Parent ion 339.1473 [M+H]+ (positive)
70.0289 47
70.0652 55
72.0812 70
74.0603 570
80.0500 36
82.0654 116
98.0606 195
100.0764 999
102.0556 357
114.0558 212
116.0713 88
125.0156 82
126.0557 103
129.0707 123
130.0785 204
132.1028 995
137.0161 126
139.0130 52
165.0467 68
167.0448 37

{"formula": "C17H23ClN2O3", "fragments": "137.0161 C8H6Cl+, 132.1028 C6H14NO2+, 130.0785 C10H10+, 114.0558 C5H8NO2+, 102.0556 C4H8NO2+, 100.0764 C5H10NO+, 98.0606 C5H8NO+, 74.0603 C3H8NO+", "smiles": "COCC1CN(C(=O)NCC2(c3ccc(Cl)cc3)CC2)CCO1", "instrument": "Bruker timsTOF Pro 2", "collision_energy": "40 eV", "ccs": "173.3"}
